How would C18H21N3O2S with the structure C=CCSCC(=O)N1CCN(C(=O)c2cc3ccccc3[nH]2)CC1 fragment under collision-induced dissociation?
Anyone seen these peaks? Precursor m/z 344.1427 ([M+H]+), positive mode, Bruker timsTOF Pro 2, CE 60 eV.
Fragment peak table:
87.027 ... 2 = C4H7S+ | 87.092 ... 8 = C4H11N2+ | 89.039 ... 100 | 93.044 ... 3 = C5H5N2+ | 116.050 ... 86 = C8H6N+ | 144.045 ... 92 = C9H6NO+
Ion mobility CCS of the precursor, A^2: 183.9
